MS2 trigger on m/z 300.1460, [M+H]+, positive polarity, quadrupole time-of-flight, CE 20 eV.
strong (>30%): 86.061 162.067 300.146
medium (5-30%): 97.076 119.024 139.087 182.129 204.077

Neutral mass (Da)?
299.1382
Identify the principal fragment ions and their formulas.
204.077 C10H10N3O2+; 162.067 C8H8N3O+; 119.024 C6H3N2O+; 97.076 C5H9N2+; 86.061 C4H8NO+
For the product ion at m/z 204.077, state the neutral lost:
C5H8N2
Elemental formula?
C15H17N5O2
SMILES:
Cc1n[nH]c(C)c1C1COCCN1C(=O)c1c[nH]c(C#N)c1
